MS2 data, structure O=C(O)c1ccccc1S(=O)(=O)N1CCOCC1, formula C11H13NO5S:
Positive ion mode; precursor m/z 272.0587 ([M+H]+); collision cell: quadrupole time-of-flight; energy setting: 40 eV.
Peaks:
{"x": [65.039, 77.039, 85.053, 86.060, 88.074, 91.054, 93.033, 102.034, 105.033, 117.058, 120.021, 120.045, 121.028, 128.050, 146.063, 153.000, 165.995, 168.995, 184.994, 210.022],
 "I": [7, 36, 6, 6, 16, 22, 46, 19, 57, 8, 8, 19, 100, 7, 6, 14, 13, 55, 10, 17],
 "annotation": ["", "C6H5+", "C4H7NO+", "C4H8NO+", "C4H10NO+", "", "C6H5O+", "", "C7H5O+", "", "C7H4O2+", "", "C7H5O2+", "", "", "C7H5O2S+", "C7H4NO2S+", "C7H5O3S+", "", "C9H8NO3S+"]}
